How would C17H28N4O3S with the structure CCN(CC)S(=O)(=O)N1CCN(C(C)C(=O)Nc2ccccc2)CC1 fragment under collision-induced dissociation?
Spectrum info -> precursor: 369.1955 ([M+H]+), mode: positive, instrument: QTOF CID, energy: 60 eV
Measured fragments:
high, 30-100%: 82.0658 [C5H8N+]; 84.0814 [C5H10N+]; 97.0768 [C5H9N2+]; 111.0923 [C6H11N2+]; 113.1079 [C6H13N2+]
mid, 5-30%: 84.0688 [C4H8N2+]; 99.0923 [C5H11N2+]; 120.0812 [C8H10N+]
CCS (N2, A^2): 191.8
